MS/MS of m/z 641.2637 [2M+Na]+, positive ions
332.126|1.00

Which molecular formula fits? C19H19NO3. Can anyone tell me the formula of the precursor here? C38H38N2NaO6+. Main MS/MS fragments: 332.126 C19H19NNaO3+. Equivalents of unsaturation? 11. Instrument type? Bruker timsTOF Pro 2. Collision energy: 40 eV. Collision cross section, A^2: 253.2.
